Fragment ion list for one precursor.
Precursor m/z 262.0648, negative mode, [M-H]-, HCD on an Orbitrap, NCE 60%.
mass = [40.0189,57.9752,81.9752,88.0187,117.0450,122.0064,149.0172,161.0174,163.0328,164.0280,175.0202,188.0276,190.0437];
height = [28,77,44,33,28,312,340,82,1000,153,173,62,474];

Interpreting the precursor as [M-H]- gives M = 262.0648 + 1.0073, i.e. 263.0721 Da.
Tolerance 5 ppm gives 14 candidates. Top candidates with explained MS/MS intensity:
C11H15ClFNO3 -1.4 ppm, 56%
C12H13N3O2S -2.9 ppm, 100%
C6H12F3N3O5 -3.2 ppm, 82%
C12H13N3O2S accounts for the largest share of fragment intensity and is selected (-2.9 ppm, RDBE 8).
Sub-formulas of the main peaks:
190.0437 C9H8N3S-, loss of C3H4O2
188.0276 C9H6N3S-, loss of C3H6O2
175.0202 C8H5N3S-, loss of C4H7O2
164.0280 C7H6N3S-, loss of C5H6O2
163.0328 C8H7N2S-, loss of C4H5NO2
161.0174 C8H5N2S-, loss of C4H7NO2
149.0172 C7H5N2S-, loss of C5H7NO2
Q: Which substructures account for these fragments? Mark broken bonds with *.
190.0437 *CCN(*)c1ncnc2sc(C)cc12
188.0276 *CCN(*)c1ncnc2sc(C)cc12
175.0202 *CN(*)c1ncnc2sc(C)cc12
164.0280 *N(*)c1ncnc2sc(C)cc12
Pretty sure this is 1-{6-methylthieno[2,3-d]pyrimidin-4-yl}pyrrolidine-2-carboxylic acid, C12H13N3O2S, SMILES Cc1cc2c(N3CCCC3C(=O)O)ncnc2s1.
